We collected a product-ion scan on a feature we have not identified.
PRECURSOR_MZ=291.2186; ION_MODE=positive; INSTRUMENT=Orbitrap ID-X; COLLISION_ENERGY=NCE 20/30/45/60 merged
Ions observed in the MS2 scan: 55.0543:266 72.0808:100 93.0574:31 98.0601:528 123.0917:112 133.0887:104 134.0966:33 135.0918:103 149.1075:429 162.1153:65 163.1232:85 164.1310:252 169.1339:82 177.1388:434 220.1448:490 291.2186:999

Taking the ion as [M+H]+, the neutral mass is 291.2186 - 1.0073 = 290.2113 Da.
5 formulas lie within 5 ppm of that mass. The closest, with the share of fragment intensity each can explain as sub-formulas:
C13H27FN4O2 -1.7 ppm, 36%
C16H26N4O +2.3 ppm, 100%
C14H31N2O2P -3.4 ppm, 31%
C15H31ClN2O -4.0 ppm, 12%
Best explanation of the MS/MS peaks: C16H26N4O (+2.3 ppm, RDBE 6).
Product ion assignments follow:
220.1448 C12H18N3O+, loss of pyrrolidine (C4H9N)
177.1388 C11H17N2+, loss of C5H10N2O
149.1075 C9H13N2+, loss of C7H14N2O
98.0601 C5H8NO+, loss of C11H19N3
55.0543 C4H7+, loss of C12H20N4O
So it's CN(C)c1ccc(C(C)(C)CNC(=O)N2CCCC2)cn1, which fits C16H26N4O.
